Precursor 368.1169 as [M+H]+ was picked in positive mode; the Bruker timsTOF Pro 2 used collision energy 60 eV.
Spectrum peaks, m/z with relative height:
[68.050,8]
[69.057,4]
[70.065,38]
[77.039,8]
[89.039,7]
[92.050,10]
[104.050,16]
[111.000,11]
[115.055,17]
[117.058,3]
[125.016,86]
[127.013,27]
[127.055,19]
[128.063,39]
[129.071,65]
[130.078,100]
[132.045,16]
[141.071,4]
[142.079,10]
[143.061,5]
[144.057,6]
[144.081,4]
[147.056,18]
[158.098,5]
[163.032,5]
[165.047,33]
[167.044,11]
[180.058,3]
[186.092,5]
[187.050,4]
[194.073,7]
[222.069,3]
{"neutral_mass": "367.1088", "precursor_ion": "C20H19ClN3O2+", "formula": "C20H18ClN3O2", "rdbe": "13", "groups": "amide, benzene ring, pyrrolidine, aryl chloride", "smiles": "O=C(Cn1ncc(=O)c2ccccc21)N1CCCC1c1cccc(Cl)c1"}
